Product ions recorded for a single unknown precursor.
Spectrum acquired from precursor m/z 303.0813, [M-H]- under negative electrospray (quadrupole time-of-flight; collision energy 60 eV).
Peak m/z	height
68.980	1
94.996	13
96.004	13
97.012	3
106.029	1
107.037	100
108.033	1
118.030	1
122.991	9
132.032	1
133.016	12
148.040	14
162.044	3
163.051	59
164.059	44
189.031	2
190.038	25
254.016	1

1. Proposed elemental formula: C15H16N2O3S
2. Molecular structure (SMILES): c1(CC(=O)Nc2ccc(OC)cc2C(=O)NC)cccs1
